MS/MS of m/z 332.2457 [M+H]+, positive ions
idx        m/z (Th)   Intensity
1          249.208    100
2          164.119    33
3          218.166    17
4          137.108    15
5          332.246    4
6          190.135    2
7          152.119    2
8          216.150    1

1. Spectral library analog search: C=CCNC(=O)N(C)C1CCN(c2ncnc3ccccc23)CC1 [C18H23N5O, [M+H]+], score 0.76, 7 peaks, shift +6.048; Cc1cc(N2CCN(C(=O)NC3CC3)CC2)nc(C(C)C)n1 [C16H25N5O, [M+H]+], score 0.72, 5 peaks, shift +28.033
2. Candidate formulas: C18H29N5O (+3.7 ppm), C18H37NS2 (+5.1 ppm), C13H29F4N5 (+7.6 ppm); 8 CHNOPSFCl formulas within 10 ppm
3. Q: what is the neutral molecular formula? C18H29N5O
4. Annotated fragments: 249.208 C14H25N4+, 218.166 C13H20N3+, 164.119 C9H14N3+, 137.108 C8H13N2+
5. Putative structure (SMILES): Cc1cc(N2CCC(N(C)C(=O)NC3CC3)CC2)nc(C(C)C)n1
6. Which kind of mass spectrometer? Bruker timsTOF Pro 2
7. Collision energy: 40 eV
